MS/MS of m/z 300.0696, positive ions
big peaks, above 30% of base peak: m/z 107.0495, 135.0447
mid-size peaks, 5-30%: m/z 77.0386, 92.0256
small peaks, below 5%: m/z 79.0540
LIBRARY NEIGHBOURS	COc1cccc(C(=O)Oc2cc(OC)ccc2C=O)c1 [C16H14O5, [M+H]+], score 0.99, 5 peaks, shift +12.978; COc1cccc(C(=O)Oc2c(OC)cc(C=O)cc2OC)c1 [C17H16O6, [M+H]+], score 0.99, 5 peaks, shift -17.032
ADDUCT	[M+H-NH3]+
FORMULA	C16H16N2O3S
PRECURSOR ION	C16H14NO3S+
FRAGMENTS	135.0447 C8H7O2+, 107.0495 C7H7O+, 77.0386 C6H5+
DIAGNOSTIC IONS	135.0447 = methylenedioxybenzyl or methoxybenzoyl; 77.0386 = phenyl
SMILES	COc1cccc(C(=O)Nc2sc3c(c2C(N)=O)CCC3)c1
INSTRUMENT	Bruker timsTOF Pro 2
COLLISION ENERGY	40 eV
CCS	168.0
